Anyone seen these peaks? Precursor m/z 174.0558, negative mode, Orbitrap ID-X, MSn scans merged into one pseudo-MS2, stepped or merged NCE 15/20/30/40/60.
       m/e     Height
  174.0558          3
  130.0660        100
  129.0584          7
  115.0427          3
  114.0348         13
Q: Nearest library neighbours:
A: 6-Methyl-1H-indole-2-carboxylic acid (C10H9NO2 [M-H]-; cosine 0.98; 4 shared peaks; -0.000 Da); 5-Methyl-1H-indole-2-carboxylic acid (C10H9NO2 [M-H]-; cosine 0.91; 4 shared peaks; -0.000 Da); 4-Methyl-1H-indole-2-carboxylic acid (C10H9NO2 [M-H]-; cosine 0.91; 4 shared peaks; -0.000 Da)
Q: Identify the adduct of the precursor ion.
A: [M-H]-
Q: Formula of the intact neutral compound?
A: C10H9NO2
Q: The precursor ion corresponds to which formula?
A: C10H8NO2-
Q: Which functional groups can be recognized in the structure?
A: carboxylic acid; benzene ring; indole
Q: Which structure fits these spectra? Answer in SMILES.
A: Cc1cccc2cc(C(=O)O)[nH]c12
